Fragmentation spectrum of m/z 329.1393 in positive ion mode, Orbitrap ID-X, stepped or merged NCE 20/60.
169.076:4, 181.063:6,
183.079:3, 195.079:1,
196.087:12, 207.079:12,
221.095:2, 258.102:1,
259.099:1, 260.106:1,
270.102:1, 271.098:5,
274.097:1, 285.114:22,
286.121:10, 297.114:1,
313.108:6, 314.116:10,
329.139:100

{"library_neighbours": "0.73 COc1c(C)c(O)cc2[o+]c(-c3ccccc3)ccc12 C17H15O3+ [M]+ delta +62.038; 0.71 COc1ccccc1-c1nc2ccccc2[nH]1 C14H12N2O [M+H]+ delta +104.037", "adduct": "[M+H]+", "formula": "C20H16N4O", "fragments": "314.116 C19H14N4O+; 313.108 C19H13N4O+; 285.114 C18H13N4+; 207.079 C13H9N3+; 196.087 C12H10N3+", "smiles": "COc1cccc(Nc2cc(C)c(C#N)c3nc4ccccc4n23)c1"}
